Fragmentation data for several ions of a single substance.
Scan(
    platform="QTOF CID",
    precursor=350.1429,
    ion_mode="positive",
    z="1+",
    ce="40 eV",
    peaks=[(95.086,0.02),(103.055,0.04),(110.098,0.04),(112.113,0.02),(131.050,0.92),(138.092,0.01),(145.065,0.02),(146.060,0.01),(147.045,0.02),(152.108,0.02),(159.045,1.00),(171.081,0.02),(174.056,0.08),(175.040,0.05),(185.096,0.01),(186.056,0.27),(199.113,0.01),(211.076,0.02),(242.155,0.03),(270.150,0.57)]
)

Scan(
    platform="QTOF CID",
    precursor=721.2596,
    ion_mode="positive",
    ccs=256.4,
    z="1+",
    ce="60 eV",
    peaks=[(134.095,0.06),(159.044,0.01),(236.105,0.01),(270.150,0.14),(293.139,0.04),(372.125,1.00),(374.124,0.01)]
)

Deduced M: 349.1356 from 350.1429 as [M+H]+; 349.1352 from 721.2596 as [2M+Na]+.
Which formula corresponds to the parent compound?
C18H23NO4S
Key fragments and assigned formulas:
from the [2M+Na]+ precursor, 372.125 C18H23NNaO4S+; 134.095 C7H13NNa+
Molecular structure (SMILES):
CCC1CCCCN1C(=O)c1oc2ccccc2c1CS(C)(=O)=O
Name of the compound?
2-ethyl-1-[3-(methanesulfonylmethyl)-1-benzofuran-2-carbonyl]piperidine
